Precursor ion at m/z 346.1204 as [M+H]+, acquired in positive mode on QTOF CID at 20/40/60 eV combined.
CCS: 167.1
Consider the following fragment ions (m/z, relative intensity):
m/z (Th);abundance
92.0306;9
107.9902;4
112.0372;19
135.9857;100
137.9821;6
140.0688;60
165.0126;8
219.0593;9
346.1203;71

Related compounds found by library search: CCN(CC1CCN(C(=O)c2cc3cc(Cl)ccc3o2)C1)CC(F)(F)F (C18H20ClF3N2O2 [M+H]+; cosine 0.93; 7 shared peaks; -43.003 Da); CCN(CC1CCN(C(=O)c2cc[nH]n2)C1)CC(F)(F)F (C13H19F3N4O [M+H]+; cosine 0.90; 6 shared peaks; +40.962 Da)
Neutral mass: 345.1123
Composition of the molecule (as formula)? C15H18F3N3OS
Structure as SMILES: C(=O)(c1sccc1C#N)N1CCC(CN(CC)CC(F)(F)F)C1
Name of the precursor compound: 2-(3-{[ethyl(2,2,2-trifluoroethyl)amino]methyl}pyrrolidine-1-carbonyl)thiophene-3-carbonitrile
